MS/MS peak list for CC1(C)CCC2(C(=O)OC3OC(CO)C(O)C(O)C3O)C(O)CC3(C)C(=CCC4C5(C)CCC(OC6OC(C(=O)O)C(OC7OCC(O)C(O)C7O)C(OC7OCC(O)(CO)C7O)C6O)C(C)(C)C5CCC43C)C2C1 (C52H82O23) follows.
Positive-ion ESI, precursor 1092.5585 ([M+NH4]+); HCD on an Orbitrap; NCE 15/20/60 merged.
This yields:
LARGE (over 30%) | 455.352	437.342	95.085
MEDIUM (5 to 30%) | 265.092	119.085	191.179	409.347	309.082	115.039 [C5H7O3+]	107.085	81.070 [C6H9+]	291.071	391.337	411.364	133.049 [C5H9O4+]	121.101	67.054 [C5H7+]	105.069	145.101	109.101
